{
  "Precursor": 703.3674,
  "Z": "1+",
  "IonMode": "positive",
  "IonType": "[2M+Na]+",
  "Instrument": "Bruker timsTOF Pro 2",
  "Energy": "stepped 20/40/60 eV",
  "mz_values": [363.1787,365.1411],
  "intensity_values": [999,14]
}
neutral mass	340.1899
formula	C19H24N4O2
fragments	363.1787 C19H24N4NaO2+
